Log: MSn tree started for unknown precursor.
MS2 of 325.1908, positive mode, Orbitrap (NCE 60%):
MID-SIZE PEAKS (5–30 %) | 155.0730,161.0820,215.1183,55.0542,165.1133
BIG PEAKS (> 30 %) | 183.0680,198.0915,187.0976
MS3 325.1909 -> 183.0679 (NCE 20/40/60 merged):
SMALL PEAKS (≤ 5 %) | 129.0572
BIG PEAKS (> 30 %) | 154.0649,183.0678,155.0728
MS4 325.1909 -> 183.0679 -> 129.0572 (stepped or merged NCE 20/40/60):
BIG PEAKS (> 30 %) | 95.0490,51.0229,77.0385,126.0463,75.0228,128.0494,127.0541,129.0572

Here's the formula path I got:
C20H25N2O2+ -(C8H16NO)-> C12H9NO+ -(C3H2O)-> C9H7N+
{"adduct": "[M+H]+", "formula": "C20H24N2O2", "name": "2-CYCLOPENTYL-N-{[2-(4-METHOXYPHENYL)PYRIDIN-3-YL]METHYL}ACETAMIDE", "smiles": "COc1ccc(-c2ncccc2CNC(=O)CC2CCCC2)cc1"}
